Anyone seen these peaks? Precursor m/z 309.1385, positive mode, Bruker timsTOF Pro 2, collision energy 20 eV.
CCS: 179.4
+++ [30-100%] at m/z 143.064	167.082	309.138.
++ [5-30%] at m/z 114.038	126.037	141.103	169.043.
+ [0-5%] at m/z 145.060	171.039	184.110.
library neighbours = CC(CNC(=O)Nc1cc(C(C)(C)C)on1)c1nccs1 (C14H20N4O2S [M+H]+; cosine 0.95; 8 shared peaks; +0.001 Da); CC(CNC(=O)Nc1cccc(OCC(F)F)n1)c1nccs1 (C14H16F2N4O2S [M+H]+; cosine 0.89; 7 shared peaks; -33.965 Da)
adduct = [M+H]+
formula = C14H20N4O2S
smiles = Cc1cnc(CCNC(=O)Nc2cc(C(C)(C)C)on2)s1
